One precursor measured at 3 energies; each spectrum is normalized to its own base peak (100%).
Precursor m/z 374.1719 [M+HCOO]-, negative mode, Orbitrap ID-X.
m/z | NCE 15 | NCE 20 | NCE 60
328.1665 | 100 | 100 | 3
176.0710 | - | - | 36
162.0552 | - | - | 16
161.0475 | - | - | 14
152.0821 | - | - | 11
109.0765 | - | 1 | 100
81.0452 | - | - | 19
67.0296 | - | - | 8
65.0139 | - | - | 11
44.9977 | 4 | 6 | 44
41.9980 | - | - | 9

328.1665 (C18H22N3O3-) is most intense at low collision energy but is overtaken by 109.0765 (C6H9N2-) at high collision energy.
What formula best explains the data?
C18H23N3O3
2D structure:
COc1cc2c(cc1OC)C(NC(=O)c1cc(C(C)C)[nH]n1)CC2
